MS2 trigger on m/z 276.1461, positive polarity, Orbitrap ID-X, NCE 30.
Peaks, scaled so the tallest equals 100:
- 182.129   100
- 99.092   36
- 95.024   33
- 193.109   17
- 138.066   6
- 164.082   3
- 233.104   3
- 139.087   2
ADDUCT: [M+H]+
NEUTRAL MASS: 275.1382
PRECURSOR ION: C13H18N5O2+
FORMULA: C13H17N5O2
GROUPS: amide, tertiary amine, piperazine, pyrazole
SMILES: Cc1cc(CN2CCN(C(=O)c3cn[nH]c3)CC2)no1
